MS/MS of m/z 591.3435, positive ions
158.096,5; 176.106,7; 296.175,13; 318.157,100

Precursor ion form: [2M+H]+. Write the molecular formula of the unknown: C18H21N3O. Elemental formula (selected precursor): C36H43N6O2+. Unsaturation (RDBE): 10. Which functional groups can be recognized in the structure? amide; benzene ring; pyrazole. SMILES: N(C(=O)c1cc(C)ccc1C1CC1)C1CCCc2cn[nH]c21. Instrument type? Bruker timsTOF Pro 2. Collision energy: stepped 20/40/60 eV. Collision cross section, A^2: 241.5.
